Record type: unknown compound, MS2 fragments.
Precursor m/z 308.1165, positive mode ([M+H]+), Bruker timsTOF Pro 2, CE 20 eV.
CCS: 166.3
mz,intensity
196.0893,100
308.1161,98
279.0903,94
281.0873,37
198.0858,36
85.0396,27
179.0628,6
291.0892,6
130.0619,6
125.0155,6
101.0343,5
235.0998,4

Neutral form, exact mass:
307.1088
Fragment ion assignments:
291.0892 C15H16ClN2O2+; 279.0903 C14H16ClN2O2+; 196.0893 C11H15ClN+; 179.0628 C11H12Cl+; 85.0396 C3H5N2O+
The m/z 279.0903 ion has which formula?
C14H16ClN2O2+
Telltale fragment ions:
125.0155 = chlorobenzyl
What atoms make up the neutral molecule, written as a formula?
C15H18ClN3O2
Count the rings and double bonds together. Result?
8
Proposed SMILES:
O=C1NCC(C(=O)N2CCCC2Cc2ccccc2Cl)N1
